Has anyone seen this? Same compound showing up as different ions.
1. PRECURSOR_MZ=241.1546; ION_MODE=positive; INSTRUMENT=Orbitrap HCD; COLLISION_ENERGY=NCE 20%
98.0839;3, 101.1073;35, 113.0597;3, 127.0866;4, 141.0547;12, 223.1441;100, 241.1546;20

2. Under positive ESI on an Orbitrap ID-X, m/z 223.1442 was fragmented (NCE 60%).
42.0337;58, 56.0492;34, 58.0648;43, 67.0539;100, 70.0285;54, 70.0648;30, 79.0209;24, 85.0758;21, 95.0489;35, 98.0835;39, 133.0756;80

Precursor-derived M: 240.1473 from 241.1546 as [M+H]+, 240.1475 from 223.1442 as [M+H-H2O]+.
{"formula": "C12H20N2O3", "fragments": "from the [M+H]+ precursor, 223.1441 C12H19N2O2+, 141.0547 C7H9O3+, 127.0866 C6H11N2O+, 113.0597 C6H9O2+, 101.1073 C5H13N2+", "smiles": "CN1CCN(C(=O)C2C(C(=O)O)C2(C)C)CC1"}
